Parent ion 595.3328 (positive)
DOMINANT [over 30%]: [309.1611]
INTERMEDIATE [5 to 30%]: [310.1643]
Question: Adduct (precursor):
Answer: [2M+Na]+
Question: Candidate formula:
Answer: C14H26N2O2S
Question: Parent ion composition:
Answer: C28H52N4NaO4S2+
Question: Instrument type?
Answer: Bruker timsTOF Pro 2
Question: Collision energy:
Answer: 40 eV
Question: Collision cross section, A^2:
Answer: 239.7
